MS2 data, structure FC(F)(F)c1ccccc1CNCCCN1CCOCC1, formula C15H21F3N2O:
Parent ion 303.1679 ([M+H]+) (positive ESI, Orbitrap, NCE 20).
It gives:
69.0696:3[C5H9+] 84.0804:2[C5H10N+] 100.0756:4[C5H10NO+] 112.0753:5[C6H10NO+] 128.1068:100[C7H14NO+] 192.0817:7 216.0997:31[C11H13F3N+] 303.1681:89[C15H22F3N2O+]
